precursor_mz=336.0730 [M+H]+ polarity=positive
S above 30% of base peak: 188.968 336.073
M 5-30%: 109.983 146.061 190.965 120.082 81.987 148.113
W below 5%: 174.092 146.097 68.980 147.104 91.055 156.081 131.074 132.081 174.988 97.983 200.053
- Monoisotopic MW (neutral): 335.0650
- Candidate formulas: C10H23Cl2N3OS2 (-0.7 ppm), C10H16F3NO6S (+2.0 ppm), C16H17NO3S2 (+2.2 ppm), C12H13F3N3O3P (+3.2 ppm), C9H17F3N3O3PS (-6.9 ppm); 84 CHNOPSFCl formulas within 10 ppm
- Empirical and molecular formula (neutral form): C16H17NO3S2
- Which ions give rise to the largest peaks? 188.968 C6H5O3S2+, 174.092 C11H12NO+, 148.113 C10H14N+, 146.097 C10H12N+, 146.061 C9H8NO+, 120.082 C8H10N+, 109.983 C5H2OS+, 81.987 C4H2S+
- Assigned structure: Cc1ccc2c(c1)N(C(=O)c1csc(S(C)(=O)=O)c1)CCC2
- Which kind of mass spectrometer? Bruker timsTOF Pro 2
- CE: 20/40/60 eV combined
- Collision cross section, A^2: 173.4
